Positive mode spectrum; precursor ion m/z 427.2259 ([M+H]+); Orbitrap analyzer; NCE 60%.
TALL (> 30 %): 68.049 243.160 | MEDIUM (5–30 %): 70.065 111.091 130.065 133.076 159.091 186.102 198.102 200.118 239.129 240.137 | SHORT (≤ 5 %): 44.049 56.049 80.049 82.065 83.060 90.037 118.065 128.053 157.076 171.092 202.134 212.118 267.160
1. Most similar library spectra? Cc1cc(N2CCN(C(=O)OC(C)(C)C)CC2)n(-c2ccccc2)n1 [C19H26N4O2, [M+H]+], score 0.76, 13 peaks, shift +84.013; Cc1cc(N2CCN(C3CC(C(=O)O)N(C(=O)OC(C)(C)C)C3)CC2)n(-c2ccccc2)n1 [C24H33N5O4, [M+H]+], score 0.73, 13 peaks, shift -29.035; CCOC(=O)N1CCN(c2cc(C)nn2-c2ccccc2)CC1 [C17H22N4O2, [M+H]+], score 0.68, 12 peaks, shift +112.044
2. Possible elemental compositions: C24H30F4O2 (+1.0 ppm), C22H30N6OS (-3.7 ppm), C27H29F3O (+3.7 ppm); 56 CHNOPSFCl formulas within 5 ppm
3. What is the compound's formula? C22H30N6OS
4. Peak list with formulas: 243.160 C14H19N4+, 239.129 C14H15N4+, 200.118 C12H14N3+, 159.091 C10H11N2+, 68.049 C4H6N+
5. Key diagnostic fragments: 70.065 = pyrrolinium (proline/pyrrolidine immonium)
6. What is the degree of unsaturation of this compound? 11
7. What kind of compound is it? Amino acids, peptides, and analogues
8. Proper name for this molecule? Teneligliptin
9. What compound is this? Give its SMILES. Cc1cc(N2CCN(C3CNC(C(=O)N4CCSC4)C3)CC2)n(-c2ccccc2)n1
